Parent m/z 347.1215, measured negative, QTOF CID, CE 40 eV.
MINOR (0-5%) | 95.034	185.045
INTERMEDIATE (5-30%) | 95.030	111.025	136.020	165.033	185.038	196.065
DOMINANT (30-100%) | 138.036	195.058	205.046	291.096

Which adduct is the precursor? [M-H]-
Candidate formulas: C18H18F2N2O3 (+0.7 ppm), C16H20F4N2S (+1.3 ppm), C14H17FN8S (+2.0 ppm), C11H25ClN2O8 (-3.4 ppm); 84 CHNOPSFCl formulas within 10 ppm
Neutral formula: C18H18F2N2O3
Elemental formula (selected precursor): C18H17F2N2O3-
Assign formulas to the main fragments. 291.096 C15H13F2N2O2-; 196.065 C9H9FN2O2-; 195.058 C9H8FN2O2-; 165.033 C12H5O-; 138.036 C7H5FNO-; 136.020 C7H3FNO-; 111.025 C6H4FO-; 95.030 C6H4F-
Identify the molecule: N-[({[3-fluoro-4-(2-fluorophenoxy)phenyl]methyl}carbamoyl)methyl]propanamide
Enter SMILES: CCC(=O)NCC(=O)NCc1ccc(Oc2ccccc2F)c(F)c1
